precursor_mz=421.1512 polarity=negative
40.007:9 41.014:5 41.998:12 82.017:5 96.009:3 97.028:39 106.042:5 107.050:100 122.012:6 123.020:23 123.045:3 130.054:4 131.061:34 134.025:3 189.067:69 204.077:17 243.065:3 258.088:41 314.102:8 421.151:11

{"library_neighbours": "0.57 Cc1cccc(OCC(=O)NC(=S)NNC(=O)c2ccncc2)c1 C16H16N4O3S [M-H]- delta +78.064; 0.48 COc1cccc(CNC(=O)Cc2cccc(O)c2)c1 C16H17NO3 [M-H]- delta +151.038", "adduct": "[M-H]-", "formula": "C22H22N4O5", "fragments": "258.088 C13H12N3O3-, 107.050 C7H7O-, 97.028 C3H3N3O-", "diagnostic_ions": "41.998 = cyanate", "smiles": "COc1ccc(N2CC(c3nnc(NC(=O)COc4ccc(C)cc4)o3)CC2=O)cc1", "instrument": "Orbitrap ID-X, MSn scans merged into one pseudo-MS2", "collision_energy": "stepped or merged NCE 20/30/40/60"}
